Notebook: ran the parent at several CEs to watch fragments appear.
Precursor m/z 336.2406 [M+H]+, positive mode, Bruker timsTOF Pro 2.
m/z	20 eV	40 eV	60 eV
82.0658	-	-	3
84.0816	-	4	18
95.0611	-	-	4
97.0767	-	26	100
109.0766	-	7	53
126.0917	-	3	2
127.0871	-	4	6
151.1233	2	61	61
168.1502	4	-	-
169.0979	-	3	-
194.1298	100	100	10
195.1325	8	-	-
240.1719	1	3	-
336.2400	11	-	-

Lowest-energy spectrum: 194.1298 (C10H16N3O+) on top. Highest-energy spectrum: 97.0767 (C5H9N2+) on top.
1. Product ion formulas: 194.1298 C10H16N3O+, 151.1233 C9H15N2+, 109.0766 C6H9N2+, 97.0767 C5H9N2+, 84.0816 C5H10N+
2. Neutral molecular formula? C17H29N5O2
3. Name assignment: 1-(1-acetylpiperidin-4-yl)-3-[3-(3,5-dimethyl-1H-pyrazol-1-yl)-2-methylpropyl]urea
4. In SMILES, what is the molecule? C1CC(NC(=O)NCC(C)Cn2nc(C)cc2C)CCN1C(C)=O
